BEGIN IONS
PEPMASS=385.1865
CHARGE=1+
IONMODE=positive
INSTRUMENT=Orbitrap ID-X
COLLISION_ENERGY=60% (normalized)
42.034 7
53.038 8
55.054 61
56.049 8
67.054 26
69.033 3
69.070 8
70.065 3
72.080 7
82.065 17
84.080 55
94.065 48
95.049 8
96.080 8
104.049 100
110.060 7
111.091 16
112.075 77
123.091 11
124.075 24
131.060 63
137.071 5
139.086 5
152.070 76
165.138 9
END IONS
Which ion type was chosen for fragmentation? [M+H]+. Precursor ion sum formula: C20H25N4O4+. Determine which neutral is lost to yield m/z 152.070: C12H15N3O2. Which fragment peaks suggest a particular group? 84.080 = tetrahydropyridinium (piperidine type). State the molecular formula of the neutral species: C20H24N4O4. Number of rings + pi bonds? 11. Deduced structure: O=C(NCC1CC1)C1CCCN(C(=O)Cn2nc(-c3ccccc3)oc2=O)C1.
